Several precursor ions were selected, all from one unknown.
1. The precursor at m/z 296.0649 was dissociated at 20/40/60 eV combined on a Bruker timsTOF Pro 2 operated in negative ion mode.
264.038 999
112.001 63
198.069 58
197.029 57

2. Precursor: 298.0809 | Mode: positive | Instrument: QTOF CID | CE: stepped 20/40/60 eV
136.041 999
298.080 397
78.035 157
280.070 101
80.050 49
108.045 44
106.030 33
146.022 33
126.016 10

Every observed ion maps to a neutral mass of 297.0722 from 296.0649 as [M-H]-, 297.0736 from 298.0809 as [M+H]+.
Q: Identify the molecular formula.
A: C13H10F3N3O2
Q: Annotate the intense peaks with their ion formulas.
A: from the [M-H]- precursor, 264.038 C12H5F3N3O-
Q: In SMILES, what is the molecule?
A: c1ccnc(OC)c1C(=O)Nc1cc(C(F)(F)F)ccn1
